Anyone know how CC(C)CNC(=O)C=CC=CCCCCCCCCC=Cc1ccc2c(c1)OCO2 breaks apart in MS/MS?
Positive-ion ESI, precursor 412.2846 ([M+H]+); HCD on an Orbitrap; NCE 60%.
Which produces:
[53.038,6] "C4H5+",[57.070,12] "C4H9+",[67.054,7] "C5H7+",[79.054,8] "C6H7+",[81.033,6] "C5H5O+",[103.054,17] "C8H7+",[131.049,25] "C9H7O+",[135.044,100] "C8H7O2+",[145.065,5] "C10H9O+",[151.076,29],[177.091,8] "C11H13O2+"
